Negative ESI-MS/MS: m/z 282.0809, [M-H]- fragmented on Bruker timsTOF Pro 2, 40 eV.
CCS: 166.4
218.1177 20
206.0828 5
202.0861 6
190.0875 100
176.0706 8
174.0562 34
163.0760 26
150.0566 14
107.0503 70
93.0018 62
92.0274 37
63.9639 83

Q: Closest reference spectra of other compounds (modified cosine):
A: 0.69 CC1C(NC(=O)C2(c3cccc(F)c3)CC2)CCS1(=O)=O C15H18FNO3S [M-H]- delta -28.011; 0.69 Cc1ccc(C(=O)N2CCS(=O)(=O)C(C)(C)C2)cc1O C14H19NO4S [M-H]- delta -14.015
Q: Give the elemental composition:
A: C13H17NO4S
Q: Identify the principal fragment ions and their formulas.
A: 218.1177 C13H16NO2-; 190.0875 C11H12NO2-; 174.0562 C10H8NO2-; 163.0760 C10H11O2-; 107.0503 C7H7O-; 93.0018 C2H5O2S-; 92.0274 C6H4O-; 63.9639 O2S-
Q: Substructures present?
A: amide; sulfone; methoxy; benzene ring
Q: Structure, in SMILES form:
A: COc1cccc(C(=O)NC2CCS(=O)(=O)C2C)c1
